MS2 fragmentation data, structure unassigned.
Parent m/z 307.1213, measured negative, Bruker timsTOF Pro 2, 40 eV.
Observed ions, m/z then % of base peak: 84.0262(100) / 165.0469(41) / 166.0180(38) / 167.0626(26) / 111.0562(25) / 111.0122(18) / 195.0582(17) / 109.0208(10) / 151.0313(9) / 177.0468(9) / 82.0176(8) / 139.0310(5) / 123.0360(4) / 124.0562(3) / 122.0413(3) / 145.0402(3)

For [M-H]- the neutral molecule weighs 307.1213 + 1.0073 = 308.1286.
Elemental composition C14H17FN4O3 (+0.3 ppm, RDBE 8), picked from 35 formulas within 10 ppm.
Candidate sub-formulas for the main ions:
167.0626 C8H8FN2O-, loss of C6H8N2O2
166.0180 C7H3FN2O2-, loss of C7H13N2O
165.0469 C8H6FN2O-, loss of C6H10N2O2
111.0562 C5H7N2O-, loss of C9H9FN2O2
84.0262 C4H3FN-, loss of C10H13N3O3
Annotation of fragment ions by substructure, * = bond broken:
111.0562 *Oc1cnn(CC)c1
84.0262 *c1cc(F)c[nH]1
Annotation: CCn1cc(OC2COCC2NC(=O)c2cc(F)c[nH]2)cn1, C14H17FN4O3
